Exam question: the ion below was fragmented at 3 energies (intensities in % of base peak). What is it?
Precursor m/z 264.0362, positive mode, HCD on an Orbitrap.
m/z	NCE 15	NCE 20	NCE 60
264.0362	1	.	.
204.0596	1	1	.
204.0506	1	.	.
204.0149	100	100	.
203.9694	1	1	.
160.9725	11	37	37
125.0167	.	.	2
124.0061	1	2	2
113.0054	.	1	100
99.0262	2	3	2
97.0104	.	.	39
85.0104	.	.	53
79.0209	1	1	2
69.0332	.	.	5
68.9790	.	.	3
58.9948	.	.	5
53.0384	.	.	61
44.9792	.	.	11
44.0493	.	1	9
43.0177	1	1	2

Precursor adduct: [M+H]+. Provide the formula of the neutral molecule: C9H13NO4S2. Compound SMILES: Cc1ccc(S(=O)(=O)N(C)CCC(=O)O)s1.
